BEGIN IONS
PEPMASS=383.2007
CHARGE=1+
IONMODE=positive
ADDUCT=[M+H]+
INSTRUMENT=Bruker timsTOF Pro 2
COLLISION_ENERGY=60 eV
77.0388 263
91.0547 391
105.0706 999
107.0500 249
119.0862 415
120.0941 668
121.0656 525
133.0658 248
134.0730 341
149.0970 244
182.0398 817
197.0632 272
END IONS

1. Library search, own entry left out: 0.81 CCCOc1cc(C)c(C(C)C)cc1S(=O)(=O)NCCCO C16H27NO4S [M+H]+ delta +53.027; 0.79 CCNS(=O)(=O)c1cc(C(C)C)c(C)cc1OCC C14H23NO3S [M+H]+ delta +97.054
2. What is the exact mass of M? 382.1926
3. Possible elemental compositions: C19H30N2O4S (+2.1 ppm), C15H29F2N4O3P (-2.9 ppm), C16H32Cl2N4O2 (+8.4 ppm); 67 CHNOPSFCl formulas within 10 ppm
4. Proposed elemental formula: C19H30N2O4S
5. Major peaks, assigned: 182.0398 C9H10O2S+; 120.0941 C9H12+; 119.0862 C9H11+
6. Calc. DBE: 6
7. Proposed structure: CCCOc1cc(C)c(C(C)C)cc1S(=O)(=O)N1CCC(C(N)=O)CC1
